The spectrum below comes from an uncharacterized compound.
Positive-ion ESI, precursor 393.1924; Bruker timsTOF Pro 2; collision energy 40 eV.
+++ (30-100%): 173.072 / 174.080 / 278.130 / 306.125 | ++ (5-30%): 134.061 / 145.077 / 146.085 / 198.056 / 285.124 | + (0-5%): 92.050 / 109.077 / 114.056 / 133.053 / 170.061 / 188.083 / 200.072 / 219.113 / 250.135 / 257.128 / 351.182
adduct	[M+H]+
neutral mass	392.1848
precursor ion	C22H25N4O3+
fragments	306.125 C18H16N3O2+; 278.130 C17H16N3O+; 174.080 C10H10N2O+; 173.072 C10H9N2O+; 146.085 C9H10N2+
neutral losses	C4H9NO (morpholine) to 306.125
formula	C22H24N4O3
rdbe	13
groups	amide, aniline nitrogen, benzene ring, pyridine, morpholine, pyrimidine
smiles	Cc1c(NCc2cc(=O)n3cccc(C)c3n2)cccc1C(=O)N1CCOCC1
